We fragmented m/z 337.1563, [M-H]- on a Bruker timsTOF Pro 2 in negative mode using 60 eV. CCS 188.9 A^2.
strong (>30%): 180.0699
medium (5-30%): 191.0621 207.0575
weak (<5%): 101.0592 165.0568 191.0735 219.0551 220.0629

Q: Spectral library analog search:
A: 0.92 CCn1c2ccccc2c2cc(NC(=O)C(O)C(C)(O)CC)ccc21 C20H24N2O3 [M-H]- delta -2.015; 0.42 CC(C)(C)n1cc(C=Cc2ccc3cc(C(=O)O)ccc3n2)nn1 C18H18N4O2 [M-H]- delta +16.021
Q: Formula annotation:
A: C20H22N2O3
Q: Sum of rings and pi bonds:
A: 11
Q: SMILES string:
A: CCn1c2ccccc2c2cc(NC(=O)C(O)C3(O)CCC3)ccc21
